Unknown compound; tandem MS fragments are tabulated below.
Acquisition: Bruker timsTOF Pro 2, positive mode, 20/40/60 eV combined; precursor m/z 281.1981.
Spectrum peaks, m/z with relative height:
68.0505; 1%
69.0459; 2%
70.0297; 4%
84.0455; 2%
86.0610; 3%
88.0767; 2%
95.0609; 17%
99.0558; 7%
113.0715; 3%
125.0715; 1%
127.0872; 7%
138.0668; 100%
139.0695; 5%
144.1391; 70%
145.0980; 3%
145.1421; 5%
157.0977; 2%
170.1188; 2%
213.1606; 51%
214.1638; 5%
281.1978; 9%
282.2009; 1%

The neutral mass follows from [M+H]+ as 281.1981 - 1.0073 = 280.1908 Da.
Accurate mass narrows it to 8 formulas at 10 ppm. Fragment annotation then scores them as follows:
C11H25FN4O3 -0.9 ppm, 25%
C12H29N2O3P -2.7 ppm, 25%
C14H24N4O2 +3.2 ppm, 89%
C11H28N4O2S -8.8 ppm, 25%
Fragment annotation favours C14H24N4O2, with a +3.2 ppm error and RDBE of 5.
Subformula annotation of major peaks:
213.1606 C11H21N2O2+, loss of C3H4N2
144.1391 C8H18NO+, loss of C6H7N3O
138.0668 C6H8N3O+, loss of C8H17NO
99.0558 C4H7N2O+, loss of C10H18N2O
95.0609 C5H7N2+, loss of C9H18N2O2
With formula C14H24N4O2, the structure that explains the spectrum is CC(C)C1CN(C(=O)NCCn2cccn2)CCCO1.
Closely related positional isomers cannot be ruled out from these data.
